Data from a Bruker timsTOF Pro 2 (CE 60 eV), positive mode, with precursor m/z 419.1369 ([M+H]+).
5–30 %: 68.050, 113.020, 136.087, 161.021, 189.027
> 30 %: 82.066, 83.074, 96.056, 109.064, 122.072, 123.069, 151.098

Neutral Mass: 418.1286
Formula: C17H21F3N4O3S
Fragments: 161.021 C7H4F3O+; 151.098 C7H11N4+; 136.087 C7H10N3+; 122.072 C6H8N3+; 83.074 C5H9N+; 82.066 C5H8N+; 68.050 C4H6N+
Smiles: CC(C)n1cnnc1C1CCCN(S(=O)(=O)c2ccc(OC(F)F)c(F)c2)C1
